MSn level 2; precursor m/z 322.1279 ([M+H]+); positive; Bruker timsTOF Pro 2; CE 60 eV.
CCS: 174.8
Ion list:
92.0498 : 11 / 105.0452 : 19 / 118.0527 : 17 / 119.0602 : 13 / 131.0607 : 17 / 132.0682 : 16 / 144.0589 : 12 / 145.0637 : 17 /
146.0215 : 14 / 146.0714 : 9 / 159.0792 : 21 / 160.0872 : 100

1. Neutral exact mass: 321.1201
2. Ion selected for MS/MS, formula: C15H15F3N5+
3. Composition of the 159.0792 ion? C9H9N3+
4. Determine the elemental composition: C15H14F3N5
5. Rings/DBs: 10
6. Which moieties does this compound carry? aniline nitrogen; pyridine; pyrazole; trifluoromethyl
7. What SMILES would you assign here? c1(NCc2cnc3c(c2)c(C)nn3C)cc(C(F)(F)F)ccn1
